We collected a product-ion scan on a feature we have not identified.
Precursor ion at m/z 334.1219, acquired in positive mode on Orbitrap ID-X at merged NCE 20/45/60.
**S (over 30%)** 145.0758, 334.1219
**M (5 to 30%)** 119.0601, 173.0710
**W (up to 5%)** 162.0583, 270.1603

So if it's [M+H]+, the molecule itself is 334.1219 - 1.0073 = 333.1146 Da.
Elemental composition C16H19N3O3S (-0.3 ppm, RDBE 9), picked from 33 formulas within 5 ppm.
Reading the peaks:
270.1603 C16H20N3O+, loss of sulfur dioxide (O2S)
173.0710 C10H9N2O+, loss of C6H11NO2S
145.0758 C9H9N2+, loss of C7H11NO3S
119.0601 C7H7N2+, loss of C9H13NO3S
The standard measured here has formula C16H19N3O3S and structure O=S1(=O)CC2CN(C(=O)Cc3cn4cccc(C)c4n3)CC2C1.
